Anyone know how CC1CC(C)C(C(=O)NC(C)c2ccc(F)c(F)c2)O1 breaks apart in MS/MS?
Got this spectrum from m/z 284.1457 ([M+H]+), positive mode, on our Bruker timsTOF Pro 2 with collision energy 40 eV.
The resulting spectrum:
(75.0234 3), (81.0705 2), (91.0547 8), (99.0810 20), (101.0390 29), (115.0356 5), (121.0451 23), (139.0356 3), (141.0513 100)
Ion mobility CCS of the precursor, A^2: 236.7
